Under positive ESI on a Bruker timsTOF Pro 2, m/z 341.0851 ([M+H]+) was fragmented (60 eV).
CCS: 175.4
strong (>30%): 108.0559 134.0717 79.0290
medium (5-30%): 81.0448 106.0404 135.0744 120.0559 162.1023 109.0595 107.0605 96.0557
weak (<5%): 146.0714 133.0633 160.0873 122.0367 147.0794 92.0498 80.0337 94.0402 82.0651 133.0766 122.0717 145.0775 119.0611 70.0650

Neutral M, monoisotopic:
340.0776
Precursor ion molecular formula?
C12H17N6O2S2+
Exercise: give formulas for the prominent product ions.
162.1023 C9H12N3+; 134.0717 C7H8N3+; 120.0559 C6H6N3+; 108.0559 C5H6N3+; 107.0605 C6H7N2+; 106.0404 C5H4N3+; 81.0448 C4H5N2+; 79.0290 C4H3N2+
Propose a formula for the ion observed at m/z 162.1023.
C9H12N3+
Seeing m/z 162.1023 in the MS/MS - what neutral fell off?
C3H5N3O2S2
Best-fit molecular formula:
C12H16N6O2S2
Compute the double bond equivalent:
8
Which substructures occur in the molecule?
aniline nitrogen, sulfonamide, piperidine, thiazole, pyrimidine
Structure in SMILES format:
NS(=O)(=O)c1cnc(NC2CCN(c3ncccn3)CC2)s1
